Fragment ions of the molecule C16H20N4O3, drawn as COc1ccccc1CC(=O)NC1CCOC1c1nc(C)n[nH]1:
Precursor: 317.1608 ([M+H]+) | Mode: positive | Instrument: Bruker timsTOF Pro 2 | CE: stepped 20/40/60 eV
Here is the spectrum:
84.056 2 C3H6N3+
91.055 30 C7H7+
93.071 3 C7H9+
96.056 2 C4H6N3+
98.071 4 C4H8N3+
110.072 3 C5H8N3+
121.065 25 C8H9O+
124.088 12 C6H10N3+
134.072 3 C7H8N3+
139.099 16 C6H11N4+
151.098 38 C7H11N4+
152.088 11
169.109 100 C7H13N4O+
299.151 5 C16H19N4O2+
317.161 43 C16H21N4O3+
Collision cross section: 166.6
